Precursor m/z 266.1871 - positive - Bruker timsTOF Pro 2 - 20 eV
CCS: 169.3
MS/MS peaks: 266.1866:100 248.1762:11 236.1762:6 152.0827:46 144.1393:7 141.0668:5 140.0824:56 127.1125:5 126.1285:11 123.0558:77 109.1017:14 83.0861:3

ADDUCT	[M+H]+
FORMULA	C14H23N3O2
GROUPS	amide, imidazole
SMILES	CCc1nc(C(=O)NCC2CCOC2C(C)C)c[nH]1
NAME	2-ethyl-N-{[(2R,3R)-2-(propan-2-yl)oxolan-3-yl]methyl}-1H-imidazole-4-carboxamide
